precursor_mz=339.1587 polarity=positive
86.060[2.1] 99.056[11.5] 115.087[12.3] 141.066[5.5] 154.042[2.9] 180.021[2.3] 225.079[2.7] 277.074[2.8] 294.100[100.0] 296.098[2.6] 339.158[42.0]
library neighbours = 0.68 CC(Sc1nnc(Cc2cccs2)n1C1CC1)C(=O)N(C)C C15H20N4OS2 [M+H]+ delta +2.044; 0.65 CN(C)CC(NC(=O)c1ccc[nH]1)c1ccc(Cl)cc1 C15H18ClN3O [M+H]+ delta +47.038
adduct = [M+H]+
candidate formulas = C13H23F5O4 (-0.7 ppm), C16H23ClN4O2 (+1.4 ppm), C8H21F3N6O5 (-3.3 ppm), C9H19F5N6O2 (+7.3 ppm); 53 CHNOPSFCl formulas within 10 ppm
formula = C16H23ClN4O2
fragments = 294.100 C14H17ClN3O2+; 115.087 C5H11N2O+; 99.056 C4H7N2O+
rdbe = 7
smiles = CN(C)C(CNC(=O)N1CCNC(=O)CC1)c1ccc(Cl)cc1
instrument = Bruker timsTOF Pro 2
collision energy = 20 eV
ccs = 176.4
